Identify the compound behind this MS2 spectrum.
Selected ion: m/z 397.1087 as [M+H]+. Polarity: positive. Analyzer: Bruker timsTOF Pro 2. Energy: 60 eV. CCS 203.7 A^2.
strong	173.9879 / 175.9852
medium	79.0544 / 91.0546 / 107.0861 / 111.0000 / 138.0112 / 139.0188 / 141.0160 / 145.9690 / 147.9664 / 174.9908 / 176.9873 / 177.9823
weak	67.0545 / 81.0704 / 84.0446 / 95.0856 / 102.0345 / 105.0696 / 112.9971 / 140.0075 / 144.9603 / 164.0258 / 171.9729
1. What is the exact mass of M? 396.1007
2. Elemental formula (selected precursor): C19H23Cl2N2O3+
3. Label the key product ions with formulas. 173.9879 C7H6Cl2N+; 145.9690 C6H4Cl2+; 138.0112 C7H5ClN+; 111.0000 C6H4Cl+; 107.0861 C8H11+; 95.0856 C7H11+; 91.0546 C7H7+; 79.0544 C6H7+
4. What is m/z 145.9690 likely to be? C6H4Cl2+
5. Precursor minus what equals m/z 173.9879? C12H17NO3
6. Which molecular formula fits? C19H22Cl2N2O3
7. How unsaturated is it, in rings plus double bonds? 9
8. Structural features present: amide, lactam, benzene ring, aryl chloride
9. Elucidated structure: O=C(C1CC(=O)N(c2cc(Cl)cc(Cl)c2)C1)N1CC(C2CCOCC2)C1
